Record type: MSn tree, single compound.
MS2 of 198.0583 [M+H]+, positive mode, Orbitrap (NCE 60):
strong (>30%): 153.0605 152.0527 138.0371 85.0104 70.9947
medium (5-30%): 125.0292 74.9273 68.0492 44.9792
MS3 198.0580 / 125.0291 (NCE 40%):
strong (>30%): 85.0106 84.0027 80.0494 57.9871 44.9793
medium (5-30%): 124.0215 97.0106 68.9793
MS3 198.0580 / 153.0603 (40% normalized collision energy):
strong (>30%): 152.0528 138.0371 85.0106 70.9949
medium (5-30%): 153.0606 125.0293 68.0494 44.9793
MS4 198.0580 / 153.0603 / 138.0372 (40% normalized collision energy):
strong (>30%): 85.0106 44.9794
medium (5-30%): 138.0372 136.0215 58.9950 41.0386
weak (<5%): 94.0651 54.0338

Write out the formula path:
C9H12NO2S+, minus C3H5O2 gives C6H7NS+
C9H12NO2S+, minus CHO2 gives C8H11NS+, minus CH3 gives C7H8NS+
formula: C9H11NO2S
smiles: Cc1nc(C2CC2)sc1CC(=O)O
